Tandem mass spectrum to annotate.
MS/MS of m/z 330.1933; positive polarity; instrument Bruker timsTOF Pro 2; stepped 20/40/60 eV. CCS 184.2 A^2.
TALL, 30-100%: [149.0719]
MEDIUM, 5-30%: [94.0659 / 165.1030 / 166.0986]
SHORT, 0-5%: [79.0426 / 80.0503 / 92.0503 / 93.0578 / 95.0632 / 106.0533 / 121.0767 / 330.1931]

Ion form [M+H]+; neutral M computed as 330.1933 - 1.0073 = 329.1860.
Mass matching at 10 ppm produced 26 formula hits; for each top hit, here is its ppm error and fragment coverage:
C14H24FN5O3 -0.9 ppm, 100%
C15H28N3O3P -2.4 ppm, 100%
C17H23N5O2 +2.6 ppm, 99%
C11H25F2N5O4 -4.4 ppm, 100%
Product-ion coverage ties C17H23N5O2 with C14H24FN5O3; formula assigned as C17H23N5O2 (+2.6 ppm, RDBE 9).
So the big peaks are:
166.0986 C8H12N3O+, loss of C9H12N2O
165.1030 C9H13N2O+, loss of C8H11N3O
149.0719 C8H9N2O+, loss of C9H15N3O
121.0767 C7H9N2+, loss of C10H15N3O2
94.0659 C6H8N+, loss of C11H16N4O2
Product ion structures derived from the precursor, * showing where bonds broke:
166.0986 *NC(=O)c1ccc(N(C)C)nc1
165.1030 *C1CCCOC1c1cnn(C)c1
149.0719 *C(=O)c1ccc(N(C)C)nc1
121.0767 *c1ccc(N(C)C)nc1
Pretty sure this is CN(C)c1ccc(C(=O)NC2CCCOC2c2cnn(C)c2)cn1 - formula checks out as C17H23N5O2.
Heads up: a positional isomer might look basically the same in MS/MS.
